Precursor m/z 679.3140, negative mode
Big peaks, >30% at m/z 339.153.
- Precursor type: [2M-H]-
- What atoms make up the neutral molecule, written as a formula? C17H22F2N2O3
- Major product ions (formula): 339.153 C17H21F2N2O3-
- Instrument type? Bruker timsTOF Pro 2
- CE: 20 eV
- CCS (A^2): 249.3
